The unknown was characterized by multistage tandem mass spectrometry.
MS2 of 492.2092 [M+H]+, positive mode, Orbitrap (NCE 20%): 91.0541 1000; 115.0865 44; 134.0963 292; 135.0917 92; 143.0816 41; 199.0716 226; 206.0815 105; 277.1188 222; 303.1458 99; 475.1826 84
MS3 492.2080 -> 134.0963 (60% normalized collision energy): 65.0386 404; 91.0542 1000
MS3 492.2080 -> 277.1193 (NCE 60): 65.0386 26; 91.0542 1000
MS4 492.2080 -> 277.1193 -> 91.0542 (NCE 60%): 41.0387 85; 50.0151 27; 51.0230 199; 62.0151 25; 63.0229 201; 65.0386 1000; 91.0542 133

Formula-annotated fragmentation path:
C22H30N5O8+ -(C13H18N4O8)-> C9H12N+
C22H30N5O8+ -(C8H13N3O4)-> C14H17N2O4+ -(C7H10N2O4)-> C7H7+
What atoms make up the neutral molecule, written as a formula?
C22H29N5O8
In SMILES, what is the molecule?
CCOC(=O)C=CC(=O)N(CC(N)=O)NC(=O)C(C)NC(=O)C(C)NC(=O)OCc1ccccc1
